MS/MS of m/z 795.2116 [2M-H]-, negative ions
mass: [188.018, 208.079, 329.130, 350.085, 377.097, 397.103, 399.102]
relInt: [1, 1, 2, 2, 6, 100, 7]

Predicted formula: C21H19FN2O3S
List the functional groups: amide, sulfonamide, benzene ring, aryl fluoride
Identify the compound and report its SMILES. CNS(=O)(=O)c1cc(C(=O)NC(c2ccccc2)c2ccccc2)ccc1F
Which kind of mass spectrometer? Bruker timsTOF Pro 2
Energy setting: 40 eV
Collision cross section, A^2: 264.4
